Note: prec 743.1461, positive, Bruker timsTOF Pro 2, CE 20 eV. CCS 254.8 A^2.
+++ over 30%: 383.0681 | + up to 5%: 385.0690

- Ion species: [2M+Na]+
- Elemental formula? C17H16N2O5S
- What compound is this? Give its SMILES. CC(NS(=O)(=O)Cc1noc2ccccc12)c1ccc2c(c1)OCO2
